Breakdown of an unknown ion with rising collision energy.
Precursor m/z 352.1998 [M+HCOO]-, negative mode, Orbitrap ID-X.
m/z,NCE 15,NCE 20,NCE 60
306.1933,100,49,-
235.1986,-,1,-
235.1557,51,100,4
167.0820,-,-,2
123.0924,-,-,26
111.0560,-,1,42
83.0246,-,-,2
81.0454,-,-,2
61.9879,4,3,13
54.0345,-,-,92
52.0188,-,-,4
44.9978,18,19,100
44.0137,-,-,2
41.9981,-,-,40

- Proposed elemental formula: C15H25N5O2
- Putative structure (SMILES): CCNC(=O)N1CCC(NC(=O)c2cc(C(C)C)nn2C)C1
